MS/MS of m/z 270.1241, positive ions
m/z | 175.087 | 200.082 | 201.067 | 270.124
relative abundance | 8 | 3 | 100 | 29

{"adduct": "[M+H]+", "neutral_mass": "269.1164", "formula": "C15H15N3O2", "fragments": "201.067 C11H9N2O2+; 200.082 C11H10N3O+; 175.087 C10H11N2O+", "name": "N-(but-2-yn-1-yl)-3-cyclopropyl-2-oxo-2,3-dihydro-1H-1,3-benzodiazole-5-carboxamide", "smiles": "CC#CCNC(=O)c1ccc2[nH]c(=O)n(C3CC3)c2c1", "instrument": "Bruker timsTOF Pro 2", "collision_energy": "20 eV", "ccs": "167.3"}
